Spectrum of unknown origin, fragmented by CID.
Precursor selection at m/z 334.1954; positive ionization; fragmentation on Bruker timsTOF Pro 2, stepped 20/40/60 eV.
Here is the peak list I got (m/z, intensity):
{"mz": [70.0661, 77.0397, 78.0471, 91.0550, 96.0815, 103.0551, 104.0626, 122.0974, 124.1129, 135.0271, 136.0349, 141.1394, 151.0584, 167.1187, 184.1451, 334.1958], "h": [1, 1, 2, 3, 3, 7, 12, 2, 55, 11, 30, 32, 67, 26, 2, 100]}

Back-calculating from [M+H]+, 334.1954 - 1.0073 yields a neutral mass of 333.1881 Da.
Mass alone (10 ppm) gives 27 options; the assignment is C18H27N3OS, error +1.9 ppm, RDBE 7.
Fragment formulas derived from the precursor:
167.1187 C9H15N2O+, loss of C9H13NS
151.0584 C9H11S+, loss of C9H17N3O
141.1394 C8H17N2+, loss of C10H11NOS
136.0349 C8H8S+, loss of C10H20N3O
135.0271 C8H7S+, loss of C10H21N3O
124.1129 C8H14N+, loss of C10H14N2OS
104.0626 C8H8+, loss of C10H20N3OS
Which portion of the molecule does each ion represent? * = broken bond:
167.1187 *C(=O)NC1CCN2CCCC2C1
151.0584 *C(C)c1ccc(SC)cc1
141.1394 *NC1CCN2CCCC2C1
124.1129 *C1CCN2CCCC2C1
These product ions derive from CSc1ccc(C(C)NC(=O)NC2CCN3CCCC3C2)cc1, molecular formula C18H27N3OS.
This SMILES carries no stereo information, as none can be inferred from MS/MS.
